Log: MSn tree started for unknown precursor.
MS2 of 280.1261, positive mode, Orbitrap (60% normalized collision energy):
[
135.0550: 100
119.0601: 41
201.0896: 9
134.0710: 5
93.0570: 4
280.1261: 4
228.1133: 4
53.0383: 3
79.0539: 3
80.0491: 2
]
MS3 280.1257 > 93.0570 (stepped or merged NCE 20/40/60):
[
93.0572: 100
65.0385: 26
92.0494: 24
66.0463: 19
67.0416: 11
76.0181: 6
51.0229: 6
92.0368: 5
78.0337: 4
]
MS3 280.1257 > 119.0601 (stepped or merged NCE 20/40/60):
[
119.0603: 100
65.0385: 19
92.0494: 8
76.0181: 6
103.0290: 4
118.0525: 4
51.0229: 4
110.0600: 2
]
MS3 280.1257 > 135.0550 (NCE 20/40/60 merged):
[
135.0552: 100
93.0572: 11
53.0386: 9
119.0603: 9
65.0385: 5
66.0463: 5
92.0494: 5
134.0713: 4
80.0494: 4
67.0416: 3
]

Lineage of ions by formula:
C14H16F2N3O+ -(C8H9F2N2O)-> C6H7N+
C14H16F2N3O+ -(C7H9F2NO)-> C7H7N2+
C14H16F2N3O+ -(C7H9F2N)-> C7H7N2O+
Which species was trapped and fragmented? [M+H]+. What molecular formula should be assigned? C14H15F2N3O. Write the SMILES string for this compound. Cc1cncc(-c2noc(C3(C(F)F)CCCC3)n2)c1.
